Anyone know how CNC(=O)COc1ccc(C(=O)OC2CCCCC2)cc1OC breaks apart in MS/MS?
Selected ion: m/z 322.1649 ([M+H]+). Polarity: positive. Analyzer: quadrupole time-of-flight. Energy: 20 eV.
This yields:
83.0856 4%, 137.0602 3%, 151.0395 11%, 168.0422 3%, 181.0501 20%, 191.0343 3%, 196.0975 6%, 222.0763 4%, 240.0873 100%, 263.1287 7%, 322.1657 12%
CCS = 187.5
